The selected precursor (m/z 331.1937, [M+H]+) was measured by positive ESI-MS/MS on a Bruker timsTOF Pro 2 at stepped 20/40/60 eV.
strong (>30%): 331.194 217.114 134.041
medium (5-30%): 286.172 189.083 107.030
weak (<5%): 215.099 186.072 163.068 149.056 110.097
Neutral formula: C18H23FN4O. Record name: 1-{1-[(2-cyano-4-fluorophenyl)methyl]piperidin-4-yl}pyrrolidine-2-carboxamide. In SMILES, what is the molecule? N#Cc1cc(F)ccc1CN1CCC(N2CCCC2C(N)=O)CC1.
